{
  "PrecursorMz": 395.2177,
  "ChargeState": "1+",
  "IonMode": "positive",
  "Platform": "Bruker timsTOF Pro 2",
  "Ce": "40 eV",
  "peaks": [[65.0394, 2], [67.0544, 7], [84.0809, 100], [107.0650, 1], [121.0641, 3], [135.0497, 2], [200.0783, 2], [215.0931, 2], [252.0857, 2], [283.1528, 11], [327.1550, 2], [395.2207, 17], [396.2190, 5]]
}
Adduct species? [M+Na]+. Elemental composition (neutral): C19H28N6O2. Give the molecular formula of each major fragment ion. 283.1528 C14H20N4NaO+, 84.0809 C5H10N+, 67.0544 C5H7+. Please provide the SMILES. CC(C)c1nc(C2(NC(=O)Nc3cnn(C(C)C4CC4)c3)CCCC2)no1. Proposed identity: 1-[1-(1-cyclopropylethyl)-1H-pyrazol-4-yl]-3-{1-[5-(propan-2-yl)-1,2,4-oxadiazol-3-yl]cyclopentyl}urea.
